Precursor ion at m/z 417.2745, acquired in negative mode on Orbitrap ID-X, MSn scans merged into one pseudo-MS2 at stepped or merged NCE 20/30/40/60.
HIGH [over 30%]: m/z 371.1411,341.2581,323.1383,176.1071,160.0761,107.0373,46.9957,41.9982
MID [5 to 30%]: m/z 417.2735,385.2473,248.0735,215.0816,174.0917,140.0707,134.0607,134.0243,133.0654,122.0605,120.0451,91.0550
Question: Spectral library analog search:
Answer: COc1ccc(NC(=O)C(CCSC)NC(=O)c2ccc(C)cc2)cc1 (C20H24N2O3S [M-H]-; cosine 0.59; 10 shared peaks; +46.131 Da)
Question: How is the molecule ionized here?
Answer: [M-H]-
Question: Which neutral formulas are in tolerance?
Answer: C22H37F3N2O2 (+2.5 ppm), C20H34N8O2 (+3.1 ppm), C24H38N2O4 (-3.3 ppm), C24H44ClFS (-4.4 ppm), C17H38N8O2S (-4.9 ppm); 18 CHNOPSFCl formulas within 5 ppm
Question: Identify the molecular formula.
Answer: C24H38N2O4
Question: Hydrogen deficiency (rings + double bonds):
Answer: 7
Question: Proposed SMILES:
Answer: COC(=O)C(CC(C)C)NC(=O)C(CC(C)C)NC(=O)c1ccc(C(C)(C)C)cc1
